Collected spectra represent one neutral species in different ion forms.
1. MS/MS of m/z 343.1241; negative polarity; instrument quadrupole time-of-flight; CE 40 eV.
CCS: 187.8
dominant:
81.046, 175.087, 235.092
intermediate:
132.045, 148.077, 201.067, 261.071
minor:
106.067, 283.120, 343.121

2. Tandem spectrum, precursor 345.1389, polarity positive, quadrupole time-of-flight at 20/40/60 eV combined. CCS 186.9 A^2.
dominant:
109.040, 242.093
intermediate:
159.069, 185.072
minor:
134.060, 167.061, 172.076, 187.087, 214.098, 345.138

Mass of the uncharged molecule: 344.1314 from 343.1241 as [M-H]-, 344.1316 from 345.1389 as [M+H]+.
What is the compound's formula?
C17H20N4O2S
Peak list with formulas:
from the [M+H]+ precursor, 242.093 C13H12N3O2+, 185.072 C11H9N2O+, 109.040 C5H5N2O+
Translate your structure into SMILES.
Cc1ccc(C(=O)N2CCSCC2)cc1NC(=O)c1cnn(C)c1
